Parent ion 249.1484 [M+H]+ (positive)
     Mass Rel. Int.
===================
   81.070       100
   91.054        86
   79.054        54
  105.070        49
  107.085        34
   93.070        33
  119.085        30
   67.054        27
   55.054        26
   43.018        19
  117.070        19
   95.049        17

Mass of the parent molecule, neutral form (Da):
248.1412
Formula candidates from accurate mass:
C13H22F2S (+0.4 ppm), C15H20O3 (-0.5 ppm), C10H21ClN4O (+3.0 ppm), C9H21N4O2P (+3.7 ppm); 5 CHNOPSFCl formulas within 5 ppm
Proposed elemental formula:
C15H20O3
Key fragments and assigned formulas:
91.054 C7H7+, 81.070 C6H9+, 79.054 C6H7+
Instrument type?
Orbitrap ID-X
Collision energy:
NCE 60
